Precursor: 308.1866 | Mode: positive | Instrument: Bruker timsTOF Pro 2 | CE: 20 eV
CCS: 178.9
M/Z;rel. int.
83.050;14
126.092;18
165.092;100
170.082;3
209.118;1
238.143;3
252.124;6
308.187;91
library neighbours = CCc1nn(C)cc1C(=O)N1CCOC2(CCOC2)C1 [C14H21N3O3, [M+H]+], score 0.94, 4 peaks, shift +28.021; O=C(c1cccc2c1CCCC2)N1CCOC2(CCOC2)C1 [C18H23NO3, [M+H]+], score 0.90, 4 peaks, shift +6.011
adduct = [M+H]+
formula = C17H25NO4
fragments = 165.092 C10H13O2+, 126.092 C7H12NO+, 83.050 C5H7O+
smiles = Cc1oc(C(C)(C)C)cc1C(=O)N1CCOC2(CCOC2)C1
